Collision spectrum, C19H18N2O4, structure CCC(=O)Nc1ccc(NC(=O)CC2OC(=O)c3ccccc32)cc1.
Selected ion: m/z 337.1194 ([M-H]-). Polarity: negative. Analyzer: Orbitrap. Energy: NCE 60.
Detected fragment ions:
above 30% of base peak: 67.0297 / 79.0296 / 147.0446 [C9H7O2-] / 163.0877 [C9H11N2O-]
5-30%: 133.0407 [C7H5N2O-] / 195.0923
